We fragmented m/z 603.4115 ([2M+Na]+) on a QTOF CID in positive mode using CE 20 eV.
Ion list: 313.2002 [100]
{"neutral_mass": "290.2107", "formula": "C16H26N4O", "precursor_ion": "C32H52N8NaO2+", "fragments": "313.2002 C16H26N4NaO+", "rdbe": "6"}
